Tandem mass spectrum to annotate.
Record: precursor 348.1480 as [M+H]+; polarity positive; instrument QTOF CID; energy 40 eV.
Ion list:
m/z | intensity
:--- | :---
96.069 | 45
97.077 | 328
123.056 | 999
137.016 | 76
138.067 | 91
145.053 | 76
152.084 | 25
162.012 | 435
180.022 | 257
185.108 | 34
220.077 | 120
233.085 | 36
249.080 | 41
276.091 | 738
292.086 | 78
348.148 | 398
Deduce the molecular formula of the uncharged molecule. C18H22ClN3O2. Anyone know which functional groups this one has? amide; benzene ring; morpholine; pyrazole; aryl chloride. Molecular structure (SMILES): Cc1cc(C(=O)N2CC(c3ccccc3Cl)OCC2(C)C)n(C)n1.
